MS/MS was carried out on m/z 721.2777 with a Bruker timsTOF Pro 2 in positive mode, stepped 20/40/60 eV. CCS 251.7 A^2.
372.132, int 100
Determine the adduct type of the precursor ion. [2M+Na]+
exact_mass_neutral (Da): 349.1426
Anyone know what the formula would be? C20H19N3O3
Which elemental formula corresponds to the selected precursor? C40H38N6NaO6+
